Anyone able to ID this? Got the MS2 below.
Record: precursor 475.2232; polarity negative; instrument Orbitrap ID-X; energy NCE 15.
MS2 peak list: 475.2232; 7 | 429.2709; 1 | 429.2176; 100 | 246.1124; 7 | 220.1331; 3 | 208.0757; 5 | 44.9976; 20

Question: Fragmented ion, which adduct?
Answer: [M+HCOO]-
Question: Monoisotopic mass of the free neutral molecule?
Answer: 430.2256
Question: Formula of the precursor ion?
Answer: C28H31N2O5-
Question: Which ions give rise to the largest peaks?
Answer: 429.2176 C27H29N2O3-, 246.1124 C14H16NO3-, 220.1331 C13H18NO2-, 208.0757 C14H10NO-
Question: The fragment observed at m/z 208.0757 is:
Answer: C14H10NO-
Question: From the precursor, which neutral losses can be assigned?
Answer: CH2O2 (formic acid from the adduct) to 429.2176
Question: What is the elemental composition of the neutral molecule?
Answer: C27H30N2O3
Question: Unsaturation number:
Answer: 14
Question: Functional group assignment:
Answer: alcohol; urea; benzene ring
Question: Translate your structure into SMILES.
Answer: O=C(NCC(O)(c1ccccc1)C1CCOCC1)NC(c1ccccc1)c1ccccc1
